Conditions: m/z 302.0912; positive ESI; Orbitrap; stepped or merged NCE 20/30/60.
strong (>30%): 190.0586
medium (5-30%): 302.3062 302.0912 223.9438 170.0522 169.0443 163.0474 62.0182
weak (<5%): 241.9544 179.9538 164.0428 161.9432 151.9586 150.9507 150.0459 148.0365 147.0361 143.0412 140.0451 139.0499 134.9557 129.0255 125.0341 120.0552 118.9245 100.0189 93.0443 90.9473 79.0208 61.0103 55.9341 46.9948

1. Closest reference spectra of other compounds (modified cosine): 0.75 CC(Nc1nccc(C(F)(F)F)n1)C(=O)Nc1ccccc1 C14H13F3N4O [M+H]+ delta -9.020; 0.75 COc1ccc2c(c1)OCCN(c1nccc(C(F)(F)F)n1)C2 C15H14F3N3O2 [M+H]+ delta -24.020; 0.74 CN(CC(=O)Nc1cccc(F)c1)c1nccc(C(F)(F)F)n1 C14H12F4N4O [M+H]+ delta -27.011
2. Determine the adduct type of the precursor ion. [M+H]+
3. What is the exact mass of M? 301.0838
4. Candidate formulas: C13H11F4N3O (+0.3 ppm), C11H8FN9O (+1.1 ppm), C10H15N5O4S (-1.8 ppm), C12H16ClN3O4 (+3.3 ppm), C10H12F5N3O2 (-3.5 ppm); 25 CHNOPSFCl formulas within 5 ppm
5. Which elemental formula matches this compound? C13H11F4N3O
6. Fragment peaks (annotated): 190.0586 C7H7F3N3+; 170.0522 C7H6F2N3+; 150.0459 C7H5FN3+
7. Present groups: benzene ring; pyrimidine; trifluoromethyl; aryl fluoride
8. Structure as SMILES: Fc1ccc(OCCNc2nccc(C(F)(F)F)n2)cc1
